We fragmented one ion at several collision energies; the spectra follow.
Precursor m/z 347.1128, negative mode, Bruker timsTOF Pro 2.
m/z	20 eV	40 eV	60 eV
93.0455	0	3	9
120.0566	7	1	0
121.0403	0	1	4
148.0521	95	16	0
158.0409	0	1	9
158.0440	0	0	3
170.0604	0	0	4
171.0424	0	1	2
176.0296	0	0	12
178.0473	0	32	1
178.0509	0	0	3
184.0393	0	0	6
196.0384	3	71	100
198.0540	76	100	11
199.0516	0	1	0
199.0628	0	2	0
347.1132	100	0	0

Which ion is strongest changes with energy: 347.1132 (C17H14F3N4O-) at the low end, 196.0384 (C10H5F3N-) at the high end.
Give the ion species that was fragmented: [M-H]-
Label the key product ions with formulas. 198.0540 C10H7F3N-; 196.0384 C10H5F3N-; 178.0473 C10H6F2N-; 148.0521 C7H6N3O-
Formula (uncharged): C17H15F3N4O
Annotated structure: Cc1nccc(CNC(=O)c2cc3cc(C(F)(F)F)ccc3n2C)n1
